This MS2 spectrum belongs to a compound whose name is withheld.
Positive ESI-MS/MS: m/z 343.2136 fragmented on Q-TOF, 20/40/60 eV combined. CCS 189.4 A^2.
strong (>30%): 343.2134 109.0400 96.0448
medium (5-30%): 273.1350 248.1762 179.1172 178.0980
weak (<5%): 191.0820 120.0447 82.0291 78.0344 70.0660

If [M+H]+ is correct, the neutral compound is 343.2136 - 1.0073 = 342.2063 Da.
Accurate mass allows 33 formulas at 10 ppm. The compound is C19H26N4O2 (+2.2 ppm, 9 rings plus double bonds).
Explaining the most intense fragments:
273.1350 C14H17N4O2+, loss of C5H10
248.1762 C14H22N3O+, loss of C5H5NO
191.0820 C10H11N2O2+, loss of C9H16N2
179.1172 C10H15N2O+, loss of C9H12N2O
178.0980 C9H12N3O+, loss of C10H15NO
109.0400 C5H5N2O+, loss of C14H22N2O
96.0448 C5H6NO+, loss of C14H21N3O
Putative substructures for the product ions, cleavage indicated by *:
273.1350 *n1ncc(C(=O)N2CCC(Oc3cccnc3)C2)c1C
248.1762 *C1CCN(C(=O)c2cnn(C(CC)CC)c2C)C1
191.0820 *C(=O)N1CCC(Oc2cccnc2)C1
179.1172 *C(=O)c1cnn(C(CC)CC)c1C
Output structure CCC(CC)n1ncc(C(=O)N2CCC(Oc3cccnc3)C2)c1C, formula C19H26N4O2.
